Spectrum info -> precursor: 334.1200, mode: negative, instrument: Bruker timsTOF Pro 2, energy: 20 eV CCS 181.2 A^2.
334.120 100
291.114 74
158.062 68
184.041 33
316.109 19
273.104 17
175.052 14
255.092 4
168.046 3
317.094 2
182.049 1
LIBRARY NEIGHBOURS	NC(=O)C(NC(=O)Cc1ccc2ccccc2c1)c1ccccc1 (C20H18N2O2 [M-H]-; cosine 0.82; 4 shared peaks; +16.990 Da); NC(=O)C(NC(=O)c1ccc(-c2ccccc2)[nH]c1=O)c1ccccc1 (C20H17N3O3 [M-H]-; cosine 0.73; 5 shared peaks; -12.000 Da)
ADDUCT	[M-H]-
NEUTRAL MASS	335.1270
CANDIDATE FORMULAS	C19H17N3O3 (+0.9 ppm), C9H15F2N9O3 (+2.0 ppm), C9H24ClFN5O3P (-4.9 ppm), C11H22ClN7OS (-6.7 ppm), C15H23ClFNO4 (-8.0 ppm); 60 CHNOPSFCl formulas within 10 ppm
FORMULA	C19H17N3O3
PRECURSOR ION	C19H16N3O3-
GROUPS	amide; benzene ring; pyridine
SMILES	NC(=O)C(NC(=O)Cc1cc2ccccc2[nH]c1=O)c1ccccc1
NAME	2-[2-(2-oxo-1,2-dihydroquinolin-3-yl)acetamido]-2-phenylacetamide
